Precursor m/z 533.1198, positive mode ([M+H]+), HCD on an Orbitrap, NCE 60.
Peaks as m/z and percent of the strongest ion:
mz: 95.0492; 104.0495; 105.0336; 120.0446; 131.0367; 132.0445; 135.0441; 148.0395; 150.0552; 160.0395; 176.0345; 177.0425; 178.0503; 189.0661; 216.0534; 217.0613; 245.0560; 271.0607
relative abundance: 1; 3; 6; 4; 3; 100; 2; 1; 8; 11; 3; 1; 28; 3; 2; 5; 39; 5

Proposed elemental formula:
C27H20N2O10
Putative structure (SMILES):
COc1ccc(C(=O)OC2C=COC=C3C=C4C(=O)N(C)C(=O)C(=O)N4C32)cc1Oc1cc(C=O)ccc1O
Name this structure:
Dethiosecoemestrin
Source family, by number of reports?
Trichocomaceae
